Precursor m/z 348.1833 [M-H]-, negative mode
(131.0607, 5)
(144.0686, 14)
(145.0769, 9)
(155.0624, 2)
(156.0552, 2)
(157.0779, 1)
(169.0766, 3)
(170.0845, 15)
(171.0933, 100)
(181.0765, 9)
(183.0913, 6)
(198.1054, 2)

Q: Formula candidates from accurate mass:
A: C20H23N5O (+0.9 ppm), C17H27N5OS (-8.7 ppm), C12H24FN7O4 (+9.2 ppm); 31 CHNOPSFCl formulas within 10 ppm
Q: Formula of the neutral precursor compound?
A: C20H23N5O
Q: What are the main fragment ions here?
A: 183.0913 C12H11N2-, 181.0765 C12H9N2-, 171.0933 C11H11N2-, 170.0845 C11H10N2-, 169.0766 C11H9N2-, 145.0769 C9H9N2-, 144.0686 C9H8N2-, 131.0607 C8H7N2-
Q: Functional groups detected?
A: amide; benzene ring; pyridine; pyrrolidine; imidazole
Q: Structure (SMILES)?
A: Cc1ccc2[nH]c(C3CCCN3C(=O)c3cc(N(C)C)ccn3)nc2c1
Q: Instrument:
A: Bruker timsTOF Pro 2
Q: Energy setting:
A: 60 eV
Q: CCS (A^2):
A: 184.8
